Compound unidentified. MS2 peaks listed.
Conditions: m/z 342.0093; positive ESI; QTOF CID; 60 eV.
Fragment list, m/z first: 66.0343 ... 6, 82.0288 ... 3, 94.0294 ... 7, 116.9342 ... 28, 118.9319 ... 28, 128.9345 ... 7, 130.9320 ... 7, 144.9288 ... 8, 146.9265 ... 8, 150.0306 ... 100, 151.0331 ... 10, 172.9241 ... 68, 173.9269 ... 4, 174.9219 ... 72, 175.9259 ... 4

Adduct [M+H]+ -> M = 342.0093 - 1.0073 = 341.0020 Da
Elemental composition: C12H12BrN3O4, +2.7 ppm, RDBE 8.
Can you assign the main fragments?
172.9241 C5H2BrO2+, loss of C7H11N3O2
150.0306 C6H4N3O2+, loss of C6H9BrO2
144.9288 C4H2BrO+, loss of C8H11N3O3
128.9345 C4H2Br+, loss of C8H11N3O4
116.9342 C3H2Br+, loss of C9H11N3O4
94.0294 C5H4NO+, loss of C7H9BrN2O3
66.0343 C4H4N+, loss of C8H9BrN2O4
Answer: C12H12BrN3O4, CCOC(=O)c1cn(C)nc1NC(=O)c1occc1Br
